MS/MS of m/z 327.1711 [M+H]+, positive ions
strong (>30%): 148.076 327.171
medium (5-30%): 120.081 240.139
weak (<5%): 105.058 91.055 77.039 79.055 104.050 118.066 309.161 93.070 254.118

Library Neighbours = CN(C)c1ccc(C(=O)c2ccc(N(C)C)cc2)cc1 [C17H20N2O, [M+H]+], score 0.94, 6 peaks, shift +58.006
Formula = C19H22N2O3
Diagnostic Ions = 91.055 = benzyl/tropylium; 77.039 = phenyl
Smiles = Oc1cccc(C2CN(C(=O)c3ccc(N(C)C)cc3)CCO2)c1
Instrument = Bruker timsTOF Pro 2
Collision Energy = stepped 20/40/60 eV
Ccs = 182.2
